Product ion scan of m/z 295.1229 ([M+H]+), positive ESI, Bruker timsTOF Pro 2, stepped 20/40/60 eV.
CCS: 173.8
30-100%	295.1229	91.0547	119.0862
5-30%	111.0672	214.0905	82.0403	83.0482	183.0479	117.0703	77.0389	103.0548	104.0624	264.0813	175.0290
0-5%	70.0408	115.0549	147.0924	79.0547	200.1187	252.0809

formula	C13H18N4O2S
smiles	O=S(=O)(c1cccc(C(C)C)c1)N(C)Cc1nnc[nH]1
